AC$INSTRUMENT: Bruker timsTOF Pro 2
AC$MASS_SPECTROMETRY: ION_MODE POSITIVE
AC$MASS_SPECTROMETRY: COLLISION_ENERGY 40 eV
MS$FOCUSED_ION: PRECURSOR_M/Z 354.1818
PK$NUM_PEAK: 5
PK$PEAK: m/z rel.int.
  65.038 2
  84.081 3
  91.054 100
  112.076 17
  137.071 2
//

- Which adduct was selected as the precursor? [M+H]+
- What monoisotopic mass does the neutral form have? 353.1739
- Top-ranked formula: C20H23N3O3
- Give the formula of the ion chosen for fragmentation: C20H24N3O3+
- What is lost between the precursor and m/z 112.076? C14H14N2O2
- Structure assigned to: N-{[2-(benzyloxy)pyridin-4-yl]methyl}-1-methyl-6-oxopiperidine-2-carboxamide
- Output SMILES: CN1C(=O)CCCC1C(=O)NCc1ccnc(OCc2ccccc2)c1
